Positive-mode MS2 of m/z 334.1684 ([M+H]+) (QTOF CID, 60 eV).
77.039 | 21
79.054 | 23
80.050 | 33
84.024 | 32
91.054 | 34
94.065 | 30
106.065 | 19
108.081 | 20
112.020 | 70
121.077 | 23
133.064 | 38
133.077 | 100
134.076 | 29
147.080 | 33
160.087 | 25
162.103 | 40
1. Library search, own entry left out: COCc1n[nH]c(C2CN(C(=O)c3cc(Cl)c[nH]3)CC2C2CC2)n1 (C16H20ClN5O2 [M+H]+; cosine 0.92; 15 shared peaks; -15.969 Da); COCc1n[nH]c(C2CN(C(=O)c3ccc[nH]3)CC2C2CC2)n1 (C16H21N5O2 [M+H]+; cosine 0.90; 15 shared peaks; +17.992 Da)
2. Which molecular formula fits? C16H20FN5O2
3. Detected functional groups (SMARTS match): amide, methoxy, pyrrolidine, aryl fluoride
4. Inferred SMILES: C1(C2CC2)CN(C(=O)c2cc(F)c[nH]2)CC1c1nc(COC)n[nH]1
